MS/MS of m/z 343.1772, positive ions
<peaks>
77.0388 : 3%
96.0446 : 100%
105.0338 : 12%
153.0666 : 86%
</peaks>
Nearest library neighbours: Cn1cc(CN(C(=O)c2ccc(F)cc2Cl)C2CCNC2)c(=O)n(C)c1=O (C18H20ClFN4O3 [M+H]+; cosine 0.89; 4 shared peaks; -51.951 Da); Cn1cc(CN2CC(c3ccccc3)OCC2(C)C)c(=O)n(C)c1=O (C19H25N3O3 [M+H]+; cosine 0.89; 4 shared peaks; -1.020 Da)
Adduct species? [M+H]+
Candidate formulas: C12H28Cl2N6O (-0.7 ppm), C18H22N4O3 (+2.1 ppm), C18H22F4N2 (-5.8 ppm); 47 CHNOPSFCl formulas within 10 ppm
Formula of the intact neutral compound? C18H22N4O3
What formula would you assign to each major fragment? 153.0666 C7H9N2O2+; 105.0338 C7H5O+; 96.0446 C5H6NO+; 77.0388 C6H5+
Proposed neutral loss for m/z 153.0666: C11H14N2O
Assigned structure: Cn1cc(CN(C(=O)c2ccccc2)C2CCNC2)c(=O)n(C)c1=O
Common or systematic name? N-[(1,3-dimethyl-2,4-dioxo-1,2,3,4-tetrahydropyrimidin-5-yl)methyl]-N-(pyrrolidin-3-yl)benzamide
Which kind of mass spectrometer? Bruker timsTOF Pro 2
CE: 40 eV
CCS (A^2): 178.8
